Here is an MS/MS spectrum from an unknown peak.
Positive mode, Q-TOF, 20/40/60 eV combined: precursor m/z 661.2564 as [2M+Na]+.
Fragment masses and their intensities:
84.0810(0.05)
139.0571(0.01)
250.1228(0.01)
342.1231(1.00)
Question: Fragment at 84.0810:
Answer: C5H10N+
Question: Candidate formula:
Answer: C16H18FN3O3
Question: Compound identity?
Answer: 2-(3-fluorophenoxy)-1-[2-(1,2,4-oxadiazol-3-yl)piperidin-1-yl]propan-1-one
Question: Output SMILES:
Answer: CC(Oc1cccc(F)c1)C(=O)N1CCCCC1c1ncon1
